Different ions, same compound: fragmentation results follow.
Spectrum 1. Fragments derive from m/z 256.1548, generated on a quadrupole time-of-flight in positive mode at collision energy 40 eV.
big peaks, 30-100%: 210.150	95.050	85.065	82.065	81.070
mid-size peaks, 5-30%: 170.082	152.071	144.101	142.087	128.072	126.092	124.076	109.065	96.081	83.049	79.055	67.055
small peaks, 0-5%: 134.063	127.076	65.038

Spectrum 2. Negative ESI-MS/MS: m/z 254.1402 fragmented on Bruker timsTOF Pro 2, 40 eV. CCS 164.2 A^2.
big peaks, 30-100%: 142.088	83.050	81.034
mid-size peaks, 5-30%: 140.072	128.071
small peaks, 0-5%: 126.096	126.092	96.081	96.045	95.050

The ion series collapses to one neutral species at 255.1475 from 256.1548 as [M+H]+; 255.1475 from 254.1402 as [M-H]-.
Give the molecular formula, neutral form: C13H21NO4
Annotate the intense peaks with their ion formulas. from the [M-H]- precursor, 142.088 C7H12NO2-, 140.072 C7H10NO2-, 128.071 C6H10NO2-, 83.050 C5H7O-, 81.034 C5H5O-
Predicted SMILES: C1CC(CC(=O)O)CCN1C(=O)C1(O)CCCC1
